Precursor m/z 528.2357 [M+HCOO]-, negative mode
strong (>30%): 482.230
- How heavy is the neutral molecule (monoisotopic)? 483.2369
- Candidate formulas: C26H33N3O6 (+1.2 ppm), C16H34FN9O5S (-2.6 ppm), C18H37F4N3O5S (-3.1 ppm), C20H39F5NO2PS (+3.2 ppm), C19H30FN9O5 (+4.4 ppm); 86 CHNOPSFCl formulas within 5 ppm
- Composition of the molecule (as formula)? C26H33N3O6
- Deduce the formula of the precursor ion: C27H34N3O8-
- Top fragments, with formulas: 482.230 C26H32N3O6-
- Give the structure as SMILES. CCOC(=O)c1c(C)[nH]c(C(=O)N2CCC(C(C)C(=O)NCc3ccc4c(c3)OCO4)CC2)c1C
- MS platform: Orbitrap ID-X
- Which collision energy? NCE 20
